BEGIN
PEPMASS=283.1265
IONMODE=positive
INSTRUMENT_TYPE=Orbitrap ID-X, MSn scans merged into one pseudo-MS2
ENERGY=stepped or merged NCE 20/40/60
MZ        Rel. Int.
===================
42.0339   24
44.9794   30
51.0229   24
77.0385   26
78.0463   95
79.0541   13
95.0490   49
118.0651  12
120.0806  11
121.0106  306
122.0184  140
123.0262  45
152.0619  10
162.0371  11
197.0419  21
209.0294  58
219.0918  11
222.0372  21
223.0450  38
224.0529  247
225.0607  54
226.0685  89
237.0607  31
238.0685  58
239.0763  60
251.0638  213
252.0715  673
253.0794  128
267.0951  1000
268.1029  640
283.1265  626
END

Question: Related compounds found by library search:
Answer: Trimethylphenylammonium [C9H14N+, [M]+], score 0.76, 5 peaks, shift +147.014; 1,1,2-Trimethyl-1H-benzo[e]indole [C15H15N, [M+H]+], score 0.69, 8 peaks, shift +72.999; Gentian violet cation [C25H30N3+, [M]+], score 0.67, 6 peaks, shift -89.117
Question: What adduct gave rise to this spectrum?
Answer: [M]+
Question: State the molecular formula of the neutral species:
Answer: C17H19N2S+
Question: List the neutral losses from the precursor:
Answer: CH3 (a methyl radical) to 268.1029
Question: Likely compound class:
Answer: Benzothiazoles
Question: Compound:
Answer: 4-(3,6-dimethyl-2,3-dihydro-1,3-benzothiazol-2-ylidene)-N,N-dimethylcyclohexa-2,5-dien-1-iminium
Question: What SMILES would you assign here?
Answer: c1(-c2ccc(N(C)C)cc2)sc2cc(C)ccc2[n+]1C
